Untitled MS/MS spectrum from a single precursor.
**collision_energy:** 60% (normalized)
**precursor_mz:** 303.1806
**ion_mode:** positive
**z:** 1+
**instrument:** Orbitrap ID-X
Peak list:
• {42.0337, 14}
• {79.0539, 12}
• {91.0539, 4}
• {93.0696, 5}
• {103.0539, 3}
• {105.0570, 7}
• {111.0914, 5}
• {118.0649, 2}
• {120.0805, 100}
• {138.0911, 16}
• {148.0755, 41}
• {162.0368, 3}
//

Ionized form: [M+H]+. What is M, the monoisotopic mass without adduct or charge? 302.1743. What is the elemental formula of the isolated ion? C16H23N4O2+. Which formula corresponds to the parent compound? C16H22N4O2. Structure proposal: CN(C)c1cccc(C(=O)N2CC(N3CCNC(=O)C3)C2)c1.
